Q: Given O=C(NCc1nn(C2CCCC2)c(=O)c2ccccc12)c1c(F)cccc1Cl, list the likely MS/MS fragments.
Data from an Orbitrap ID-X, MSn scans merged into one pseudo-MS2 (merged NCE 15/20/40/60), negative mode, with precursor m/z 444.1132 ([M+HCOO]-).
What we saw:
44.998 119 | 102.035 999 | 128.991 174 | 213.103 387 | 268.109 435 | 398.107 348
